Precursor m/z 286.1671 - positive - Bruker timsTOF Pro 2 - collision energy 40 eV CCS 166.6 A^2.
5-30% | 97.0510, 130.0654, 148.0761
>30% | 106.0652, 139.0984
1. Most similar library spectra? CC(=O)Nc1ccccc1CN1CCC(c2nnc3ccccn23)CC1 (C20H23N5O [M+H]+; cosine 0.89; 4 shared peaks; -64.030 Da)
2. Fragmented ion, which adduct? [M+H]+
3. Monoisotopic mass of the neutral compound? 285.1590
4. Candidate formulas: C7H21ClFN9 (+2.0 ppm), C15H19N5O (+3.0 ppm), C15H27NS2 (+4.7 ppm); 14 CHNOPSFCl formulas within 10 ppm
5. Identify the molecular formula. C15H19N5O
6. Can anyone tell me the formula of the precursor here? C15H20N5O+
7. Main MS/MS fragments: 148.0761 C9H10NO+, 139.0984 C6H11N4+, 130.0654 C9H8N+, 106.0652 C7H8N+, 97.0510 C3H5N4+
8. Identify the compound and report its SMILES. CC(=O)Nc1ccccc1CNc1nnc2n1CCCC2
